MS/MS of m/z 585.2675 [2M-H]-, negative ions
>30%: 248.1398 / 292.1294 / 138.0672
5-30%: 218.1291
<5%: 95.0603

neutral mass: 293.1376
formula: C14H19N3O4
groups: carboxylic acid, amide, pyrrolidine, pyrazole
name: (3aS,7aS)-2-(5-ethyl-1H-pyrazole-3-carbonyl)-octahydropyrano[3,4-c]pyrrole-7a-carboxylic acid
smiles: CCc1cc(C(=O)N2CC3COCCC3(C(=O)O)C2)n[nH]1
instrument: Bruker timsTOF Pro 2
collision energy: 60 eV
ccs: 238.2
